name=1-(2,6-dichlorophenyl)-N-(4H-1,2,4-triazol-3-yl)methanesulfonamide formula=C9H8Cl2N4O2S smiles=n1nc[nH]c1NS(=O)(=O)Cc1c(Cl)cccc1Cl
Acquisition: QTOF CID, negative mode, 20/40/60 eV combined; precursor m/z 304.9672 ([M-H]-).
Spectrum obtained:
strong (>30%): 82.029 145.990 205.029 304.968 [C9H7Cl2N4O2S-]
medium (5-30%): 158.977 [C7H5Cl2-] 193.029 221.024 268.992 [C9H6ClN4O2S-]
Ion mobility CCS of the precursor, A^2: 154.6
